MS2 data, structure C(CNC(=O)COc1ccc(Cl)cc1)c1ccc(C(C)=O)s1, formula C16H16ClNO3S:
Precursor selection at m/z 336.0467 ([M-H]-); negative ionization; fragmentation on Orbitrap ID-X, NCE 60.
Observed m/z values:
96.003	8.5%
97.011	8.5%
123.998	21.4%
126.011	100.0%
126.995	20.1%
139.022	87.0%
